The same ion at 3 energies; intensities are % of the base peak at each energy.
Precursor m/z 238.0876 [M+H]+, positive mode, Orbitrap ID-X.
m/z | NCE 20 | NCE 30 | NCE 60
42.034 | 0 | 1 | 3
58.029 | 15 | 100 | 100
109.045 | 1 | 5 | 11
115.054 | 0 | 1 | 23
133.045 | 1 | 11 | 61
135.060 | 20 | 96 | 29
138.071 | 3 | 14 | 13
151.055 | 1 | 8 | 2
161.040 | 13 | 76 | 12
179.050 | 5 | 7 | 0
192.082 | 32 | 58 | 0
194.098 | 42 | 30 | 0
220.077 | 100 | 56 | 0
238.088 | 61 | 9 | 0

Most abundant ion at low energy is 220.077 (C12H11FNO2+); at high energy it is 58.029 (C2H4NO+).
Formula: C12H12FNO3
Smiles: CN1C(=O)CC(C(=O)O)C1c1ccc(F)cc1
